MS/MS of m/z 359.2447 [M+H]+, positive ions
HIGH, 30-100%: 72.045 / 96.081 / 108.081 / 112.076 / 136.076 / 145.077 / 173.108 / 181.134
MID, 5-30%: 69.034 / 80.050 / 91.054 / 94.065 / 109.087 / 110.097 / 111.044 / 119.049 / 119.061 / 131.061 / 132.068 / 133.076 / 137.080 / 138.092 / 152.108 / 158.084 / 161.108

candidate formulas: C20H30N4O2 (+1.5 ppm), C19H35ClN2O2 (-3.6 ppm), C15H30F4N4O (+5.2 ppm), C19H34O6 (+5.3 ppm), C13H27FN10O (+5.8 ppm); 25 CHNOPSFCl formulas within 10 ppm
formula: C20H30N4O2
smiles: CCCn1c(CN2CCCC(O)(CC(=O)N(C)C)C2)nc2ccccc21
name: 2-{3-hydroxy-1-[(1-propyl-1H-1,3-benzodiazol-2-yl)methyl]piperidin-3-yl}-N,N-dimethylacetamide
instrument: Bruker timsTOF Pro 2
collision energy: 60 eV
ccs: 187.2
